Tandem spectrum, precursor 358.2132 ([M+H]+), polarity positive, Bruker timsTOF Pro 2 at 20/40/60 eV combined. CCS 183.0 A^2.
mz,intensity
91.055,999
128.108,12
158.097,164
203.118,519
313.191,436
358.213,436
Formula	C20H27N3O3
Smiles	NC(=O)C1CCC(C(=O)N2CCOCC3(CC3)C2)N1Cc1ccccc1
